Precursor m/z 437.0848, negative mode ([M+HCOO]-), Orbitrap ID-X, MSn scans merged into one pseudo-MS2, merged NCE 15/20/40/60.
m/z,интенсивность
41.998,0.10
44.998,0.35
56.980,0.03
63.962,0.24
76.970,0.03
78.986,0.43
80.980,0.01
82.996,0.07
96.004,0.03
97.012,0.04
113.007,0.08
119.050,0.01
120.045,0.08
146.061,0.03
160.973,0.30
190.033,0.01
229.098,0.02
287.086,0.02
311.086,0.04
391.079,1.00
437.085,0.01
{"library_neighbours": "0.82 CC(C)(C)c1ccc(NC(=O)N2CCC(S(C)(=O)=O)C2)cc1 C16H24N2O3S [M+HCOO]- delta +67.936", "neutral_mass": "392.0864", "candidate_formulas": "C18H20N2O4S2 (+0.4 ppm), C24H10F2N4 (-1.9 ppm), C11H9F5N10O (-3.8 ppm), C20H21ClO4S (+4.3 ppm); 100 CHNOPSFCl formulas within 5 ppm", "formula": "C18H20N2O4S2", "fragments": "391.079 C18H19N2O4S2-; 160.973 C5H5O2S2-; 78.986 CH3O2S-; 63.962 O2S-; 41.998 CNO-", "diagnostic_ions": "41.998 = cyanate", "groups": "amide, sulfone, benzene ring, piperidine, thiophene", "smiles": "CS(=O)(=O)c1csc(C(=O)N2CCC(NC(=O)c3ccccc3)CC2)c1"}
